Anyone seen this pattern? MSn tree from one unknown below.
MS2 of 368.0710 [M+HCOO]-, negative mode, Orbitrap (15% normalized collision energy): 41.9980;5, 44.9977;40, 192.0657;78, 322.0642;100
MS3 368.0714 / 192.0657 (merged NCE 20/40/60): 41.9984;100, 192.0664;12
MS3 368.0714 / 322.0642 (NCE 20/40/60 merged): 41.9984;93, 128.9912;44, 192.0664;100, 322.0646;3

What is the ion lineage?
C17H16ClFNO5-, minus C7H6ClFO2 gives C10H10NO3-
C17H16ClFNO5-, minus CH2O2 gives C16H14ClFNO3-
FORMULA	C16H15ClFNO3
SMILES	O=C(NCC1(O)CCCc2occc21)c1c(F)cccc1Cl
